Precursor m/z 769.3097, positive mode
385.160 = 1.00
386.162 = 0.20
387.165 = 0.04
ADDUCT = [2M+H]+
FORMULA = C21H24N2O3S
RDBE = 11
INSTRUMENT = Bruker timsTOF Pro 2
COLLISION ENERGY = 20 eV
CCS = 280.9
